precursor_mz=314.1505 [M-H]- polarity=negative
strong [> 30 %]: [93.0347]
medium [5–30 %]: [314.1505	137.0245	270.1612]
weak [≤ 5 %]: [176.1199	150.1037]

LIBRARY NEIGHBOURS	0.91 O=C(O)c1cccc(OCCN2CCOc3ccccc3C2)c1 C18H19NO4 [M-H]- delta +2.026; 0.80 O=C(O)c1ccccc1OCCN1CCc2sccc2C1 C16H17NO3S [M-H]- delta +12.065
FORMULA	C17H21N3O3
FRAGMENTS	270.1612 C16H20N3O-; 137.0245 C7H5O3-; 93.0347 C6H5O-
SMILES	O=C(O)c1ccccc1OCCN1CCCC(c2ccn[nH]2)C1
NAME	2-{2-[3-(1H-pyrazol-5-yl)piperidin-1-yl]ethoxy}benzoic acid
INSTRUMENT	Bruker timsTOF Pro 2
COLLISION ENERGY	20/40/60 eV combined
CCS	173.5
